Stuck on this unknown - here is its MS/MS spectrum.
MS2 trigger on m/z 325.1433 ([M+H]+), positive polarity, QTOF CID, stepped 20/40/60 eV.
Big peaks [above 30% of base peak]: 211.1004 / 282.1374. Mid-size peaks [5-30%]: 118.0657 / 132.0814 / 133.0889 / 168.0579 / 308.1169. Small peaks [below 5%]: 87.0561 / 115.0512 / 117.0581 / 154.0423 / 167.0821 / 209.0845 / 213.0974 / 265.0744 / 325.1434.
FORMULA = C15H21ClN4O2
SMILES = Cc1c(Cl)cccc1N1CCN(C(=O)C(C)NC(N)=O)CC1
